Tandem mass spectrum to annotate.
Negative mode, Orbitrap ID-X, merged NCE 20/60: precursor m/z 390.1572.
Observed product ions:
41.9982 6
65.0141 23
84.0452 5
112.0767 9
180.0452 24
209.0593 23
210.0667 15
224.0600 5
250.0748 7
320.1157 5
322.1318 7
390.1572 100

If [M-H]- is correct, the neutral compound is 390.1572 + 1.0073 = 391.1645 Da.
Tolerance 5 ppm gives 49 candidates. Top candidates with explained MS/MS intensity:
C21H21N5O3 +0.1 ppm, 100%
C16H22ClN9O +2.3 ppm, 100%
C15H22N9O2P +2.7 ppm, 100%
Tied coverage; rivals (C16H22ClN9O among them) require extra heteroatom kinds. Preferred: C21H21N5O3, +0.1 ppm, RDBE 14.
Diagnostic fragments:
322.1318 C17H16N5O2-, loss of C4H4O
320.1157 C17H14N5O2-, loss of C4H6O
210.0667 C12H8N3O-, loss of C9H12N2O2
209.0593 C12H7N3O-, loss of C9H13N2O2
112.0767 C6H10NO-, loss of C15H10N4O2
84.0452 C4H6NO-, loss of C17H14N4O2
41.9982 CNO-, loss of C20H20N4O2; cyanate
Substructures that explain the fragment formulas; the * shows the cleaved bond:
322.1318 *N1CCN(C(=O)c2cc3nc(-c4ccccc4)cc(=O)n3[nH]2)CC1
320.1157 *N1CCN(C(=O)c2cc3nc(-c4ccccc4)cc(=O)n3[nH]2)CC1
210.0667 *c1cc2nc(-c3ccccc3)cc(=O)n2[nH]1
209.0593 *c1cc2nc(-c3ccccc3)cc(=O)n2[nH]1
Formula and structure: C21H21N5O3; O=C(c1cc2nc(-c3ccccc3)cc(=O)n2[nH]1)N1CCN(C(=O)C2CC2)CC1
